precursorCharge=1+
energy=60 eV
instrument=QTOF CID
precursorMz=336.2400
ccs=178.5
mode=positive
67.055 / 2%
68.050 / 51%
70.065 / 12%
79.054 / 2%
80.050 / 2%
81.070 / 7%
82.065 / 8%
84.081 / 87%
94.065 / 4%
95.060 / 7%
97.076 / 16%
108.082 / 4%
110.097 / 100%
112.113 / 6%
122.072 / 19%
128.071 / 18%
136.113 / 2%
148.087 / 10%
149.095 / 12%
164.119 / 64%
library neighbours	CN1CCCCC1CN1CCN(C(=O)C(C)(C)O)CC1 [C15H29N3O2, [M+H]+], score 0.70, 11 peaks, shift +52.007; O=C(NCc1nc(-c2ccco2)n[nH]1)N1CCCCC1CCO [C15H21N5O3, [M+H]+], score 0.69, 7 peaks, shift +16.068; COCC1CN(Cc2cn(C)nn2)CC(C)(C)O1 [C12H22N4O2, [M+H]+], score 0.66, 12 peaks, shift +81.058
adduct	[M+H]+
candidate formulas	C17H29N5O2 (+1.8 ppm), C15H34N3O3P (-3.1 ppm), C17H37NOS2 (+3.2 ppm); 11 CHNOPSFCl formulas within 10 ppm
formula	C17H29N5O2
fragments	164.119 C9H14N3+; 122.072 C6H8N3+; 110.097 C7H12N+; 84.081 C5H10N+; 68.050 C4H6N+
smiles	CCOC(=O)N1CCC(NC2CCCn3nc(C(C)C)nc32)CC1
name	ethyl 4-{[2-(propan-2-yl)-5H,6H,7H,8H-[1,2,4]triazolo[1,5-a]pyridin-8-yl]amino}piperidine-1-carboxylate
